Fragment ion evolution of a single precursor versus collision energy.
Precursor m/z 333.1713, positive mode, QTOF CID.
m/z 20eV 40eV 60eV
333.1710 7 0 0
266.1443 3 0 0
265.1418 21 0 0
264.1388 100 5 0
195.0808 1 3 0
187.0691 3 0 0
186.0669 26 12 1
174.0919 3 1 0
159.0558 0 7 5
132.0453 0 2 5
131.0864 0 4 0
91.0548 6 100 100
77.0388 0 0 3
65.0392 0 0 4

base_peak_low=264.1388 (C18H18NO+); base_peak_high=91.0548 (C7H7+)
Question: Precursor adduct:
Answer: [M+H]+
Question: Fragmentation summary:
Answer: 264.1388 C18H18NO+; 186.0669 C10H8N3O+; 91.0548 C7H7+
Question: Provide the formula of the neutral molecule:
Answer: C20H20N4O
Question: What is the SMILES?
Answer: O=C(c1ccccc1Cn1cncn1)N(Cc1ccccc1)C1CC1
